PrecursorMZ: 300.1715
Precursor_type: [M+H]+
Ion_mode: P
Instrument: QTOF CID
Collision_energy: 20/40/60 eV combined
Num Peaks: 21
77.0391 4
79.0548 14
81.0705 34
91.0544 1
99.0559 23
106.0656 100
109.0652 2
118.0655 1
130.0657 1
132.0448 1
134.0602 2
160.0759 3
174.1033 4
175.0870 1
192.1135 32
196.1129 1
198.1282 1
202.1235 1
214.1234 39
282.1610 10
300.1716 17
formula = C17H21N3O2
smiles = O=C(Nc1ccccc1CN1CCNC1=O)C1CC=CCC1
